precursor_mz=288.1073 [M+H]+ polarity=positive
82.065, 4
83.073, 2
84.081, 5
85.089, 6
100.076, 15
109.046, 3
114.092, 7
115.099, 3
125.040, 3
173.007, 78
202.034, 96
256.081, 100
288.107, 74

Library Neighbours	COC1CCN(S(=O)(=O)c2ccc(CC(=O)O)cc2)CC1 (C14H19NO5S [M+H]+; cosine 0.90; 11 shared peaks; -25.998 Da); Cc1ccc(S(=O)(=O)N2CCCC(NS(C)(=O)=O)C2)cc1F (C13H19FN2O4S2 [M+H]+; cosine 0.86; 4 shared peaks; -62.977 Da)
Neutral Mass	287.0991
Formula	C13H18FNO3S
Fragments	256.081 C12H15FNO2S+; 202.034 C8H9FNO2S+; 173.007 C7H6FO2S+; 114.092 C6H12NO+; 100.076 C5H10NO+
Smiles	COC1CCN(S(=O)(=O)c2ccc(C)cc2F)CC1
Instrument	Bruker timsTOF Pro 2
Collision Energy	20 eV
Ccs	158.9
